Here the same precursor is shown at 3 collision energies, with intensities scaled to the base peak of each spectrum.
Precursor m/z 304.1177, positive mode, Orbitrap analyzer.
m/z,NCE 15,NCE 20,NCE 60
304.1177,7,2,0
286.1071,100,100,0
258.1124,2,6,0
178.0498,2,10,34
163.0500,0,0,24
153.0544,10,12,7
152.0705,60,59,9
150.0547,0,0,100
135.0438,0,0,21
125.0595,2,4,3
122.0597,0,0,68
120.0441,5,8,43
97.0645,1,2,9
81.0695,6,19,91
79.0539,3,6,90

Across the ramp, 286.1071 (C16H16NO4+) is the base peak at the low end and 150.0547 (C8H8NO2+) at the high end.
Which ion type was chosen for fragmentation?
[M+H]+
MS2 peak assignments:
286.1071 C16H16NO4+; 178.0498 C9H8NO3+; 153.0544 C8H9O3+; 152.0705 C8H10NO2+; 150.0547 C8H8NO2+; 135.0438 C8H7O2+; 122.0597 C7H8NO+; 120.0441 C7H6NO+
Empirical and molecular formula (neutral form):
C16H17NO5
Translate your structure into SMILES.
COC(=O)c1ccc(NC(=O)C2CC=CCC2C(=O)O)cc1
